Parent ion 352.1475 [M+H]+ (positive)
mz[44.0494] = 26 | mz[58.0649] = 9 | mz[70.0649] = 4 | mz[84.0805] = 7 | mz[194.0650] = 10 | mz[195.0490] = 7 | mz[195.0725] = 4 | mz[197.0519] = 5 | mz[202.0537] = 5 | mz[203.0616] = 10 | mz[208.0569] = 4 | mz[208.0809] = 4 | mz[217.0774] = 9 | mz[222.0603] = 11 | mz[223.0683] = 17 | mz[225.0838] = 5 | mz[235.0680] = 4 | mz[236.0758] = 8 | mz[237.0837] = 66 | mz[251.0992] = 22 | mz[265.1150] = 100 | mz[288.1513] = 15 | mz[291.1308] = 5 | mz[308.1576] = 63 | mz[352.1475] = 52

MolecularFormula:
C17H19F2N3O3
Identify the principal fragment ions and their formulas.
308.1576 C16H20F2N3O+; 265.1150 C14H15F2N2O+; 251.0992 C13H13F2N2O+; 237.0837 C12H11F2N2O+; 223.0683 C11H9F2N2O+; 222.0603 C11H8F2N2O+; 203.0616 C11H8FN2O+; 44.0494 C2H6N+
Exam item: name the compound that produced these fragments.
lomefloxacin
Molecular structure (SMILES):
CCn1cc(C(=O)O)c(=O)c2cc(F)c(N3CCNC(C)C3)c(F)c21
MS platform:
Orbitrap ID-X
Collision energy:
merged NCE 20/30/60
